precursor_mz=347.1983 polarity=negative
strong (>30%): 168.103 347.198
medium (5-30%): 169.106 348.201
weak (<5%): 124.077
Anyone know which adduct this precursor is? [M-H]-
What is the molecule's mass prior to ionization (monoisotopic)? 348.2049
Formula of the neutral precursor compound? C19H28N2O4
Fragmentation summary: 168.103 C9H14NO2-
Which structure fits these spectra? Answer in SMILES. CC(C)(C)c1cnc(CCC(=O)N2C(C(=O)O)CC3CCCCC32)o1
MS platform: Bruker timsTOF Pro 2
CE: 20/40/60 eV combined
CCS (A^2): 190.8
